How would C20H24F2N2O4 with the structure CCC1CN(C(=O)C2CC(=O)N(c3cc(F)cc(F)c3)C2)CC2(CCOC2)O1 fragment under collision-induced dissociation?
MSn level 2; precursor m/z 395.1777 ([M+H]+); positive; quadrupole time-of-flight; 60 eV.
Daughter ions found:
m/z intensity
83.0497 21
84.0817 2
95.0296 5
113.0206 4
114.0282 17
115.0361 13
140.0315 13
142.0470 100
153.0394 7
168.0629 10
196.0574 6
Ion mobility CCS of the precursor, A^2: 197.2
